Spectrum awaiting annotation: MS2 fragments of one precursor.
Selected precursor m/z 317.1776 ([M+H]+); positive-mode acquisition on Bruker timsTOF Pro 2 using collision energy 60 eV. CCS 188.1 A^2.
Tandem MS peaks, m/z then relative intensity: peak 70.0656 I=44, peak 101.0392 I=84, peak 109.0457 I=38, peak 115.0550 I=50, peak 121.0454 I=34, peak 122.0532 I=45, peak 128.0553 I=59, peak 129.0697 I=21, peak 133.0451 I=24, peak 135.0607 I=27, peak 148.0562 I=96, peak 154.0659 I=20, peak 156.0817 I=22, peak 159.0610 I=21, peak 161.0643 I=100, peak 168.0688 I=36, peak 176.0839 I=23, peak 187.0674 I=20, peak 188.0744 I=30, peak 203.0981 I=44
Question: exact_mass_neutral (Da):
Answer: 316.1699
Question: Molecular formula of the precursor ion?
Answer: C17H22FN4O+
Question: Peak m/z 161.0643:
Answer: C10H8FN+
Question: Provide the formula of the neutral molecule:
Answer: C17H21FN4O
Question: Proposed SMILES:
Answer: Cc1cnn(-c2ccc(C(C)NC(=O)C3CCCN3)cc2F)c1
Question: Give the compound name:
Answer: N-{1-[3-fluoro-4-(4-methyl-1H-pyrazol-1-yl)phenyl]ethyl}pyrrolidine-2-carboxamide
